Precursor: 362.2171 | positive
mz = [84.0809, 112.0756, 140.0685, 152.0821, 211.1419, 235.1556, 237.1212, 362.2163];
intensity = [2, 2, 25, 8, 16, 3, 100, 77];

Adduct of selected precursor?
[M+H]+
If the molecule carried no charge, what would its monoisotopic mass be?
361.2089
Possible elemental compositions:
C13H27F4N5O2 (-0.7 ppm), C13H28ClN9O (-2.0 ppm), C14H31F3N3O2P (-2.1 ppm), C16H26F3N5O (+2.4 ppm), C21H31NO2S (+6.3 ppm); 27 CHNOPSFCl formulas within 10 ppm
Candidate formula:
C16H26F3N5O
functional_groups:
tertiary amine, urea, pyrrolidine, pyrazole, trifluoromethyl
Structure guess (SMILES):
FC(F)(F)CN(CC)CC1CCN(C(=O)Nc2cnn(CCC)c2)C1
Which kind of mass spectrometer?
Bruker timsTOF Pro 2
CE:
20 eV
Collision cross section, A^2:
183.9
